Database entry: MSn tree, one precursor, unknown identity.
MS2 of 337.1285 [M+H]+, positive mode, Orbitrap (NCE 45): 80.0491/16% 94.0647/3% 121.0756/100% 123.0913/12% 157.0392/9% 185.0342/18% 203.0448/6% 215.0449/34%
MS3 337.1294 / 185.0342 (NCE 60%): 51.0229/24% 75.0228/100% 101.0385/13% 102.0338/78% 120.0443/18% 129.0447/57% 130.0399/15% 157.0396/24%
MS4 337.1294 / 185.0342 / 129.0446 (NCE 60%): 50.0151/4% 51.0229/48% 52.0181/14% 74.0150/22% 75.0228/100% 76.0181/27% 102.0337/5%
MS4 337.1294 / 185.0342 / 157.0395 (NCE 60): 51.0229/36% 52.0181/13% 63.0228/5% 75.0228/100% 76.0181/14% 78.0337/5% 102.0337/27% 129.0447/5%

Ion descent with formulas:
C18H17N4O3+, minus C8H12N2O gives C10H5N2O2+, minus C2O2 gives C8H5N2+
C18H17N4O3+, minus C8H12N2O gives C10H5N2O2+, minus CO gives C9H5N2O+
FORMULA: C18H16N4O3
SMILES: CN(Cc1ccncc1)C(=O)c1cn[nH]c1-c1ccc2c(c1)OCO2
